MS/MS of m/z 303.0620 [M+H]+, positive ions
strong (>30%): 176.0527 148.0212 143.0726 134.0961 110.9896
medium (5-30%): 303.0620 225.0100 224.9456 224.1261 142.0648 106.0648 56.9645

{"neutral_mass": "302.0548", "candidate_formulas": "C15H14N2OS2 (-0.1 ppm), C14H16ClFO2S (+1.2 ppm), C10H17F2O4PS (-2.0 ppm); 31 CHNOPSFCl formulas within 5 ppm", "formula": "C15H14N2OS2", "fragments": "176.0527 C10H10NS+; 148.0212 C8H6NS+; 134.0961 C9H12N+; 110.9896 C5H3OS+; 106.0648 C7H8N+", "smiles": "O=C(NC(=S)N1CCCc2ccccc21)c1cccs1", "instrument": "Orbitrap ID-X", "collision_energy": "stepped or merged NCE 15/20/60"}
